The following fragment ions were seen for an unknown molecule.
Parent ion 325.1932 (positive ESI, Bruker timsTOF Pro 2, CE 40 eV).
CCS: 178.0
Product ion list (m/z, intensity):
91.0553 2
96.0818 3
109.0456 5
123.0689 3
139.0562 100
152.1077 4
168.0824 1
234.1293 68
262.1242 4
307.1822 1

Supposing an [M+H]+ ion, M works out to 325.1932 - 1.0073 = 324.1859 Da.
Formula: C17H25FN2O3, +3.1 ppm, RDBE 6 (one of 28 candidates at 10 ppm).
Product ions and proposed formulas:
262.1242 C15H17FNO2+, loss of C2H9NO
234.1293 C14H17FNO+, loss of C3H9NO2
139.0562 C8H8FO+, loss of C9H18N2O2
109.0456 C7H6F+, loss of C10H20N2O3; fluorobenzyl
96.0818 C6H10N+, loss of C11H16FNO3
Suggested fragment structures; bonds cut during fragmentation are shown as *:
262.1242 *C(=O)CC1(*)CCCN(Cc2cc(F)cc(OC)c2)C1
234.1293 *CC1(*)CCCN(Cc2cc(F)cc(OC)c2)C1
139.0562 *Cc1cc(F)cc(OC)c1
109.0456 *Cc1cc(*)cc(F)c1
In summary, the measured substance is COc1cc(F)cc(CN2CCCC(O)(CC(=O)N(C)C)C2)c1, of composition C17H25FN2O3.
